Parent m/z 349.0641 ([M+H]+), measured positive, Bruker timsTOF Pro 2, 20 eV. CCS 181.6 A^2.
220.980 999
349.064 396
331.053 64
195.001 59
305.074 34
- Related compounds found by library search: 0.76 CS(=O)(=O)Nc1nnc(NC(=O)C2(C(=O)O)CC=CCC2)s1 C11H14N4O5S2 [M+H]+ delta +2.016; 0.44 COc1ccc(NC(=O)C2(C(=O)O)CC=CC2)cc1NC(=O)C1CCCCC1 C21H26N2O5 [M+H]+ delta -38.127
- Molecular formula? C11H16N4O5S2
- Identify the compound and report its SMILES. CS(=O)(=O)Nc1nnc(NC(=O)C(C(=O)O)C2CCCC2)s1
